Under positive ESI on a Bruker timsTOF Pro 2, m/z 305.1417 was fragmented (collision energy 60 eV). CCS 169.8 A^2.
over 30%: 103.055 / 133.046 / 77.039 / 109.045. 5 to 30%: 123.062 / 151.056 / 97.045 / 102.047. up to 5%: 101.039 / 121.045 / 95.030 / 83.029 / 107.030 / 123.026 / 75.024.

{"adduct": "[M+H]+", "candidate_formulas": "C15H17FN4O2 (+2.9 ppm), C10H17F5N4O (+7.1 ppm), C8H14F2N10O (+7.9 ppm), C12H23F3O3S (+8.0 ppm); 34 CHNOPSFCl formulas within 10 ppm", "formula": "C15H17FN4O2", "precursor_ion": "C15H18FN4O2+", "fragments": "133.046 C9H6F+; 109.045 C7H6F+; 77.039 C6H5+", "groups": "amide, benzene ring, aryl fluoride", "smiles": "CCc1ccc(F)cc1C(=O)NC1CCOC1c1ncn[nH]1"}
